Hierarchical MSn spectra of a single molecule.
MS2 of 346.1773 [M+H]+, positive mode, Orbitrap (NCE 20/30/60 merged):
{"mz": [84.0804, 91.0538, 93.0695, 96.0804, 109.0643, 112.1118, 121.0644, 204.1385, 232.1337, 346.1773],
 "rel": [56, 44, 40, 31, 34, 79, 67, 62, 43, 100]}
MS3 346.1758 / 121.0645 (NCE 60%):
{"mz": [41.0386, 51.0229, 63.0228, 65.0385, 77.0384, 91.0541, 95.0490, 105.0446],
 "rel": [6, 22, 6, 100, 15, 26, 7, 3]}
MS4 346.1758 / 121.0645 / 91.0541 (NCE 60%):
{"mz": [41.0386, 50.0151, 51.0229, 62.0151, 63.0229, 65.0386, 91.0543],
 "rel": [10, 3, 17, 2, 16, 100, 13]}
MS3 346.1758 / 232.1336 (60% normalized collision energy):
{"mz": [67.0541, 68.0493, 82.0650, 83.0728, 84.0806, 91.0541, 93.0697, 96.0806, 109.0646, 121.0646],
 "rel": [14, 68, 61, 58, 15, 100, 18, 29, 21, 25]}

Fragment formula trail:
C18H24N3O4+, minus C10H15N3O3 gives C8H9O+, minus CH2O gives C7H7+
C18H24N3O4+, minus C4H6N2O2 gives C14H18NO2+
1. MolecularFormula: C18H23N3O4
2. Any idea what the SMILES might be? c1cc(C)cc(OCC(=O)N2CCCC(OCc3nc(C)no3)C2)c1
3. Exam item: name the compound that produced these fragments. 1-{3-[(3-METHYL-1,2,4-OXADIAZOL-5-YL)METHOXY]PIPERIDIN-1-YL}-2-(3-METHYLPHENOXY)ETHAN-1-ONE
